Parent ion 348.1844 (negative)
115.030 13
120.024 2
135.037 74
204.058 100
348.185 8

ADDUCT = [M-H]-
CANDIDATE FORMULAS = C17H24FN5O2 (+0.8 ppm), C17H27N5OS (-5.6 ppm), C9H25F2N7O5 (+9.0 ppm); 27 CHNOPSFCl formulas within 10 ppm
FORMULA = C17H24FN5O2
FRAGMENTS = 204.058 C10H7FN3O-, 135.037 C7H4FN2-, 115.030 C7H3N2-
SMILES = CN(CCN1CCOCC1)C(=O)NCCNc1cccc(F)c1C#N
INSTRUMENT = Bruker timsTOF Pro 2
COLLISION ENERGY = 20/40/60 eV combined
CCS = 181.6
